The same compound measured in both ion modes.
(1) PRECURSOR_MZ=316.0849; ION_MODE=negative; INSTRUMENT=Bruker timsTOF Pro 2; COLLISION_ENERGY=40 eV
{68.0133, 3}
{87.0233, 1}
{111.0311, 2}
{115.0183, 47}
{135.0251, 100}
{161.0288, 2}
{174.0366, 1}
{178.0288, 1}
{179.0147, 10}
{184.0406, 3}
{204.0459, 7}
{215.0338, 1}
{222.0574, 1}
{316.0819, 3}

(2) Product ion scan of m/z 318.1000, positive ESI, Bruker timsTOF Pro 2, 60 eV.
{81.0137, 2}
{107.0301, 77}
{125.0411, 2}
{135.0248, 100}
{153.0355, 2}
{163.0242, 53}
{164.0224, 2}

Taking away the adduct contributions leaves 317.0922 from 316.0849 as [M-H]-, 317.0927 from 318.1000 as [M+H]+.
Formula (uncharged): C14H12FN5O3
Write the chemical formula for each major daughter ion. from the [M-H]- precursor, 135.0251 C8H4FO-, 115.0183 C8H3O-, 68.0133 C3H2NO-
2D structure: O=C(c1ccc(F)c2occc12)N1CCOCC1c1nnn[nH]1
